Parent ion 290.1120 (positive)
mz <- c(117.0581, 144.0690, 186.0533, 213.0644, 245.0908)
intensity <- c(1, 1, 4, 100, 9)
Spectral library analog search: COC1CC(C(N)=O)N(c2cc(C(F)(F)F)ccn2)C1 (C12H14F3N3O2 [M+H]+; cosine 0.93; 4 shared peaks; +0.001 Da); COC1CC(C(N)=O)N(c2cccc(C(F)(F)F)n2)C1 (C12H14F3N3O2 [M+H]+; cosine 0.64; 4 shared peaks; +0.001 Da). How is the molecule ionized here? [M+H]+. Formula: C12H14F3N3O2. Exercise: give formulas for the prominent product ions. 245.0908 C11H12F3N2O+; 213.0644 C10H8F3N2+; 186.0533 C9H7F3N+. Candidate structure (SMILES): COC1CC(C(N)=O)N(c2ccc(C(F)(F)F)cn2)C1. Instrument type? Bruker timsTOF Pro 2. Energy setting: 40 eV. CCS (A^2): 156.5.
